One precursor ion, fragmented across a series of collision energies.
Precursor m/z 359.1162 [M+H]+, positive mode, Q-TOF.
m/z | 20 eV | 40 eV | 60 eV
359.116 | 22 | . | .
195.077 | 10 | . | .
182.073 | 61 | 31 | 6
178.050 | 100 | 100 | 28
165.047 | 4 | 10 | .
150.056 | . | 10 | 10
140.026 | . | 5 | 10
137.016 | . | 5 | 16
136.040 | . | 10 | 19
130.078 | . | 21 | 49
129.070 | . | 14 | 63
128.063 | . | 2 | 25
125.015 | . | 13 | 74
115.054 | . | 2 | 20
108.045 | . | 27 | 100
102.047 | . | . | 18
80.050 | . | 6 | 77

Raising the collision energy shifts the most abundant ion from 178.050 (C9H8NO3+) to 108.045 (C6H6NO+).
{"formula": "C19H19ClN2O3", "smiles": "CC(=O)Nc1ccc(O)c(C(=O)NCC2(c3cccc(Cl)c3)CC2)c1"}
